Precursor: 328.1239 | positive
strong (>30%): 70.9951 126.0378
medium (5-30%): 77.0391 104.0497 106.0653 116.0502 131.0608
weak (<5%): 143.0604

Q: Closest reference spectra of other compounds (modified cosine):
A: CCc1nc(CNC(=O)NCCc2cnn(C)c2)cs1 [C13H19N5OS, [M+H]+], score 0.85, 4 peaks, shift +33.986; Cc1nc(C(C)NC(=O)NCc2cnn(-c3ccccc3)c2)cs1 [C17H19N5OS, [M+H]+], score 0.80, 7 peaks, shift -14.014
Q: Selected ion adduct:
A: [M+H]+
Q: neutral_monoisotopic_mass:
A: 327.1154
Q: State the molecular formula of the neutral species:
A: C16H17N5OS
Q: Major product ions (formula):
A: 143.0604 C9H7N2+; 126.0378 C6H8NS+; 77.0391 C6H5+
Q: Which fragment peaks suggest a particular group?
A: 77.0391 = phenyl
Q: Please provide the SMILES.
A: CCc1nc(CNC(=O)Nc2cnn(-c3ccccc3)c2)cs1
Q: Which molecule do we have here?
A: 3-[(2-ethyl-1,3-thiazol-4-yl)methyl]-1-(1-phenyl-1H-pyrazol-4-yl)urea
Q: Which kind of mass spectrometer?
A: Bruker timsTOF Pro 2
Q: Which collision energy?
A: 60 eV
Q: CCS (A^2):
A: 184.8
